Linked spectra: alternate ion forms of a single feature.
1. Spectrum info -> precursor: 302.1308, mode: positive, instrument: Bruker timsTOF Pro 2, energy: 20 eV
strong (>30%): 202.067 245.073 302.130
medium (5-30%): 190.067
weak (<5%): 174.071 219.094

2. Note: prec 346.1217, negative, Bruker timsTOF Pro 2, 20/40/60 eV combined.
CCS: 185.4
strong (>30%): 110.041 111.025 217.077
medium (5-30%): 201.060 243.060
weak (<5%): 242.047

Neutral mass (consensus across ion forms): 301.1235 from 302.1308 as [M+H]+; 301.1235 from 346.1217 as [M+HCOO]-
1. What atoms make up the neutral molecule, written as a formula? C16H16FN3O2
2. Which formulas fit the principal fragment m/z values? from the [M+H]+ precursor, 245.073 C13H10FN2O2+, 202.067 C12H9FNO+, 190.067 C11H9FNO+
3. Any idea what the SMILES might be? O=C(NCc1cccnc1Oc1cccc(F)c1)NC1CC1
